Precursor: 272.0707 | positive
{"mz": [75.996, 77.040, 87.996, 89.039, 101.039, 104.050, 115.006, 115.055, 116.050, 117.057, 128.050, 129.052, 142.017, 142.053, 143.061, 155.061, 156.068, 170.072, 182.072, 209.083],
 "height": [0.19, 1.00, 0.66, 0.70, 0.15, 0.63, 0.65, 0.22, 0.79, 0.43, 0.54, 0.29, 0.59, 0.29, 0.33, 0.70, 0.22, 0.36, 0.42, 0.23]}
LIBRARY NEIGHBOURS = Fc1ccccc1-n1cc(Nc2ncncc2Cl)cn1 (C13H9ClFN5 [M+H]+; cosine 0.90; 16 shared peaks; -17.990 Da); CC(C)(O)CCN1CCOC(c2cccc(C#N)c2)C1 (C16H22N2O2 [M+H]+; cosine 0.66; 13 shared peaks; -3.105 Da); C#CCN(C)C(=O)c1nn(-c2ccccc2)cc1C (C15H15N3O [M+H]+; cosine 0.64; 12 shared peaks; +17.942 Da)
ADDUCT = [M+H]+
CANDIDATE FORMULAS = C9H11FN5O2P (-0.1 ppm), C18H9NO2 (+0.4 ppm), C10H11ClFN5O (-0.7 ppm), C13H10ClN5 (+3.5 ppm), C7H17N3O4S2 (-9.7 ppm); 36 CHNOPSFCl formulas within 10 ppm
FORMULA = C13H10ClN5
FRAGMENTS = 143.061 C9H7N2+, 142.053 C9H6N2+, 128.050 C9H6N+, 115.006 C4H4ClN2+, 77.040 C6H5+
DIAGNOSTIC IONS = 77.040 = phenyl
SMILES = Clc1cncnc1Nc1cnn(-c2ccccc2)c1
INSTRUMENT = Bruker timsTOF Pro 2
COLLISION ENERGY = 60 eV
CCS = 167.0
